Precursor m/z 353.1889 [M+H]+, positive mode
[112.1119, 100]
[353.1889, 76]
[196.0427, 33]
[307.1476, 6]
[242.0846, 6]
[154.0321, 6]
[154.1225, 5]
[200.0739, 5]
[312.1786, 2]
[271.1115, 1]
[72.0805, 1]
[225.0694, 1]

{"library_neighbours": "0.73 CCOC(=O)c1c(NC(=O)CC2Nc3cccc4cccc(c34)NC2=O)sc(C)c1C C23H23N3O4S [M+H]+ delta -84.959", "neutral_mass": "352.1821", "formula": "C18H28N2O3S", "fragments": "307.1476 C16H23N2O2S+; 242.0846 C11H16NO3S+; 196.0427 C9H10NO2S+; 154.0321 C7H8NOS+; 112.1119 C7H14N+", "smiles": "CCOC(=O)c1cc(CC)sc1NC(=O)CCNC1CCCCC1", "instrument": "Orbitrap ID-X", "collision_energy": "NCE 20"}
